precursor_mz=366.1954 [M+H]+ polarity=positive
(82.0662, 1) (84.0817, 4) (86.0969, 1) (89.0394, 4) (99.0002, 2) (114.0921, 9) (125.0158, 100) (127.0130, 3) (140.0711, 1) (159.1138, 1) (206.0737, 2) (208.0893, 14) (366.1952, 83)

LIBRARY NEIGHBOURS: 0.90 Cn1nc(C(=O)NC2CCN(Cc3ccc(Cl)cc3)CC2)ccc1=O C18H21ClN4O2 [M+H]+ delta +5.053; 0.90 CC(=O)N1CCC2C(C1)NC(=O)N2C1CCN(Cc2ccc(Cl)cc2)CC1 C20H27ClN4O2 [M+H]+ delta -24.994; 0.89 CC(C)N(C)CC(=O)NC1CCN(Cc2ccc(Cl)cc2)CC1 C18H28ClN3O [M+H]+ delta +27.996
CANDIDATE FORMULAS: C14H25F2N5O4 (+1.8 ppm), C18H33Cl2NO2 (-1.9 ppm), C19H28ClN3O2 (+3.1 ppm), C16H29ClF5N (-7.5 ppm); 44 CHNOPSFCl formulas within 10 ppm
FORMULA: C19H28ClN3O2
SMILES: CCN1CCOC(C(=O)NC2CCN(Cc3ccc(Cl)cc3)CC2)C1
NAME: N-{1-[(4-chlorophenyl)methyl]piperidin-4-yl}-4-ethylmorpholine-2-carboxamide
INSTRUMENT: Bruker timsTOF Pro 2
COLLISION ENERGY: 20/40/60 eV combined
CCS: 192.5
